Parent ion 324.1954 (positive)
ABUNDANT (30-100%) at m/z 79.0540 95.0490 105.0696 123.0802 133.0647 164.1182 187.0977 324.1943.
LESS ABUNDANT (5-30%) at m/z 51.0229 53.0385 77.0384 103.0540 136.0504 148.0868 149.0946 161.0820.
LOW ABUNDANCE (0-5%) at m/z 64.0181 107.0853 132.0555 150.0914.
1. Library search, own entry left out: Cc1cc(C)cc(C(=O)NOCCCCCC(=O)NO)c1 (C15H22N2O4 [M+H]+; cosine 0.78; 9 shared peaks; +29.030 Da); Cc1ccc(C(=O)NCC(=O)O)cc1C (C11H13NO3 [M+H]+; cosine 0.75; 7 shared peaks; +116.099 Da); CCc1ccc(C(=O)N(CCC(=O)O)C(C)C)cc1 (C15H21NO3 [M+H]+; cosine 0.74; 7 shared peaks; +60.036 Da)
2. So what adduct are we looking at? [M+H]+
3. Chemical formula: C21H25NO2
4. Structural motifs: amide; benzene ring
5. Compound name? 3,5-dimethyl-N-[(4-phenyloxan-4-yl)methyl]benzamide
6. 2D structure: Cc1cc(C)cc(C(=O)NCC2(c3ccccc3)CCOCC2)c1
7. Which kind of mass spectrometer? Orbitrap ID-X, MSn scans merged into one pseudo-MS2
8. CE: merged NCE 20/30/40/45/60
